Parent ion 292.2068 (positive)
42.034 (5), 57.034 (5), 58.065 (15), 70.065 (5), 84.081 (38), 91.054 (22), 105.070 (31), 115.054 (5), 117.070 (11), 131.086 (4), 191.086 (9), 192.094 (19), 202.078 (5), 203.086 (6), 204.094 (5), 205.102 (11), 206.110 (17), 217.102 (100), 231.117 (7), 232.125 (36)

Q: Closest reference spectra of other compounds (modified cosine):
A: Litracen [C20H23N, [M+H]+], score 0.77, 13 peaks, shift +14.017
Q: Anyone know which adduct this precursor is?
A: [M+H]+
Q: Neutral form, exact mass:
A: 291.1987
Q: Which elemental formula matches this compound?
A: C21H25N
Q: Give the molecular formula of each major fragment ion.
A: 232.125 C18H16+, 217.102 C17H13+, 192.094 C15H12+, 105.070 C8H9+, 84.081 C5H10N+
Q: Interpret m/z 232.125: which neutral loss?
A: C3H10N
Q: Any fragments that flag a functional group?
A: 58.065 = dimethyliminium
Q: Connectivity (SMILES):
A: C1(C)(C)c2ccccc2C(=CCCN(C)C)c2ccccc21
Q: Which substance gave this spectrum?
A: Melitracen
Q: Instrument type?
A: Orbitrap ID-X
Q: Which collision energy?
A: 60% (normalized)
